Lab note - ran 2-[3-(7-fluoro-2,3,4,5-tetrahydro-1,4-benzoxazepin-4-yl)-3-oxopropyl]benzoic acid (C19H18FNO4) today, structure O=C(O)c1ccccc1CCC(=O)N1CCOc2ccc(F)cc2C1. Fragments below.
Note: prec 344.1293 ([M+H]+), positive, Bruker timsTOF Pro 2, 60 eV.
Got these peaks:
<peaks>
77.039: 0.22
91.055: 0.06
102.047: 0.03 C8H6+
103.055: 1.00 C8H7+
105.070: 0.04 C8H9+
115.055: 0.08
123.061: 0.04 C8H8F+
125.040: 0.03 C7H6FO+
129.071: 0.03
130.066: 0.15
131.050: 0.51
133.065: 0.06 C9H9O+
158.062: 0.03
159.045: 0.03
172.077: 0.03
174.092: 0.03
</peaks>
Ion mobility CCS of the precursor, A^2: 174.6
